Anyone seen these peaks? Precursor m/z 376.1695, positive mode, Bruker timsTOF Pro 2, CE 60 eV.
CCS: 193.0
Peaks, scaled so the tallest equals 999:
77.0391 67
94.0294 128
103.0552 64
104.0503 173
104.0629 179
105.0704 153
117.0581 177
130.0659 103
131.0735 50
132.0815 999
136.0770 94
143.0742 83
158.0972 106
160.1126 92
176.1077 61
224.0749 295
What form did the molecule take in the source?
[M+H]+
Give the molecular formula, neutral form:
C19H25N3O3S
Determine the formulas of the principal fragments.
224.0749 C11H14NO2S+, 132.0815 C9H10N+, 104.0629 C8H8+
Detected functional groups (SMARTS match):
amide; aniline nitrogen; sulfonamide; benzene ring
SMILES:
CC(NC(=O)c1cccn1C(C)C)c1ccc(N2CCCS2(=O)=O)cc1
